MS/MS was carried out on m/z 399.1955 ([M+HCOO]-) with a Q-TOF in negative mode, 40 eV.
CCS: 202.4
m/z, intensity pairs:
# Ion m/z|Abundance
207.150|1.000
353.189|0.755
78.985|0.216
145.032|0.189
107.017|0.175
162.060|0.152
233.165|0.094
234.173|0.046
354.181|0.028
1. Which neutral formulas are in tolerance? C16H32F2N2S2 (-0.6 ppm), C18H30N2O3S (-1.2 ppm), C20H31ClO3 (+3.2 ppm), C18H27FN2O4 (+5.1 ppm), C10H27ClN10O2 (-9.6 ppm); 43 CHNOPSFCl formulas within 10 ppm
2. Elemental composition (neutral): C18H30N2O3S
3. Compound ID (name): 1-[(adamantan-2-yl)methyl]-3-(6-methyl-1,1-dioxo-1lambda6-thian-3-yl)urea
4. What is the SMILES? CC1CCC(NC(=O)NCC2C3CC4CC(C3)CC2C4)CS1(=O)=O
